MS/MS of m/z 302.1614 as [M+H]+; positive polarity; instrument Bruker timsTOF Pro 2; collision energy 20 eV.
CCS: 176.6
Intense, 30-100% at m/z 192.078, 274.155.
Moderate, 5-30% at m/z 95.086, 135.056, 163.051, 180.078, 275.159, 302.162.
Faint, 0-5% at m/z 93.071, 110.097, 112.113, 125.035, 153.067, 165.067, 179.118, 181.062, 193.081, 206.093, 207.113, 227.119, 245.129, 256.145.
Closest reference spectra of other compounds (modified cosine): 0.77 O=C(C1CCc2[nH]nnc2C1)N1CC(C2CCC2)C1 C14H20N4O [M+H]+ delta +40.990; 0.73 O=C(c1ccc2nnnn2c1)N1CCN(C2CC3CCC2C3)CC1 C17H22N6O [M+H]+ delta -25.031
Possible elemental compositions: C7H21ClFN9O (-0.1 ppm), C15H19N5O2 (+0.8 ppm), C9H25Cl2N7 (-2.4 ppm), C14H23NO6 (+5.3 ppm), C9H21F2N5O4 (-6.8 ppm); 23 CHNOPSFCl formulas within 10 ppm
Composition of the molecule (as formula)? C15H19N5O2
Any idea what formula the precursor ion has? C15H20N5O2+
Q: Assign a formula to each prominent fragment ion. 274.155 C15H20N3O2+, 192.078 C9H10N3O2+, 180.078 C8H10N3O2+, 163.051 C8H7N2O2+, 135.056 C7H7N2O+, 112.113 C7H14N+, 95.086 C7H11+
Deduced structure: CC1(C2CCN(C(=O)c3cc(=O)[nH]c(C4CC4)n3)CC2)N=N1
